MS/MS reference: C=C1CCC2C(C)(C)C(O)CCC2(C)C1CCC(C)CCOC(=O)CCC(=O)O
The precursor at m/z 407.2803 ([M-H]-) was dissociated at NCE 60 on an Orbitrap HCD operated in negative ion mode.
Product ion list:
> 99.0085; 100 = C4H3O3-
> 55.0186; 24 = C3H3O-
